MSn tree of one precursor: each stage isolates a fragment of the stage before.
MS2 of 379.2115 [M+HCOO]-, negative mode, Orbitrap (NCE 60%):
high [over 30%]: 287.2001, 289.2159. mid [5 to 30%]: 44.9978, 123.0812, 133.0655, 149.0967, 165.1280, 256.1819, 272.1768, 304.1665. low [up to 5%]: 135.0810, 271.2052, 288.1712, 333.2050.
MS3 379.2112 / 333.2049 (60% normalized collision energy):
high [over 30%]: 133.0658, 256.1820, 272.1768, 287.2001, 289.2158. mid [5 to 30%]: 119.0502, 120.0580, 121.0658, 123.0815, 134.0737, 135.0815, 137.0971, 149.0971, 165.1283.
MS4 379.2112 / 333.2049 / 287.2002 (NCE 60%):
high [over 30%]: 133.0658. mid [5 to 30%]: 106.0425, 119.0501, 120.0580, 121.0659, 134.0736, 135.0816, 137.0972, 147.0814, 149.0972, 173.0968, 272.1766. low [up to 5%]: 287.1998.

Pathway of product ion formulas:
C21H31O6-, minus CH2O2 gives C20H29O4-, minus CH2O2 gives C19H27O2-
Assigned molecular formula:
C20H30O4
SMILES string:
CC1C2=CC(=O)OC2(O)CC2C1CCC1C(C)(C)CCC(O)C21C
Structure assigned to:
1,10a-dihydroxy-4,4,7,11b-tetramethyl-1,2,3,4a,5,6,6a,7,11,11a-decahydronaphtho[2,1-f][1]benzofuran-9-one
